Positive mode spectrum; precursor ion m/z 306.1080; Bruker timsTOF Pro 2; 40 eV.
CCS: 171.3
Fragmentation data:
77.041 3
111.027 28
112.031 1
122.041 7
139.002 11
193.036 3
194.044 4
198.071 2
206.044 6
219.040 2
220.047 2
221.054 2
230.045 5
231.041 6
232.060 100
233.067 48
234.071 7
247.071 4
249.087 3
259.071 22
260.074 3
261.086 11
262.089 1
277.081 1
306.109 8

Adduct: [M+H]+
Neutral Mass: 305.0998
Formula: C15H16FN3OS
Rdbe: 9
Name: 2-amino-N-[2-(4-fluorophenyl)-4,5,6,7-tetrahydro-1,3-benzothiazol-7-yl]acetamide
Smiles: NCC(=O)NC1CCCc2nc(-c3ccc(F)cc3)sc21
